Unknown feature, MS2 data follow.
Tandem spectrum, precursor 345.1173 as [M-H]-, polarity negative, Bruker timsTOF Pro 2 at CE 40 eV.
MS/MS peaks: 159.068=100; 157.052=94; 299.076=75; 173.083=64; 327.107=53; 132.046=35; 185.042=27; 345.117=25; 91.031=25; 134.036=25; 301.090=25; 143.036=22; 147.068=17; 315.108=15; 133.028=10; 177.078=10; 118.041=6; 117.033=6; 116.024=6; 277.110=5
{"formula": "C17H16F2N4O2", "groups": "aniline nitrogen, benzene ring, morpholine, pyrimidine", "smiles": "FC(F)Oc1ccc(C2CN(c3ncnc4[nH]ccc34)CCO2)cc1"}
